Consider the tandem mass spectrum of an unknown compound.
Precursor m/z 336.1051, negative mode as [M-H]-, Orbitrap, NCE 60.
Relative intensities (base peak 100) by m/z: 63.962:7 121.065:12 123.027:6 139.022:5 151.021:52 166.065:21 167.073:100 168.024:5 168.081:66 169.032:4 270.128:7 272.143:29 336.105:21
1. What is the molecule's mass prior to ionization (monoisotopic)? 337.1136
2. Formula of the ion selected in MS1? C20H18NO2S-
3. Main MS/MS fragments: 168.081 C12H10N-, 167.073 C12H9N-, 151.021 C8H7OS-
4. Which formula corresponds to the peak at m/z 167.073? C12H9N-
5. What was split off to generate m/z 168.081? C8H8O2S
6. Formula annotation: C20H19NO2S
7. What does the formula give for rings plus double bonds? 12
8. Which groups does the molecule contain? aniline nitrogen, sulfonamide, benzene ring
9. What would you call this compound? N-[1,1'-biphenyl]-4-yl-2,4-dimethylbenzenesulfonamide
10. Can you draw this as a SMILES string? Cc1ccc(S(=O)(=O)Nc2ccc(-c3ccccc3)cc2)c(C)c1
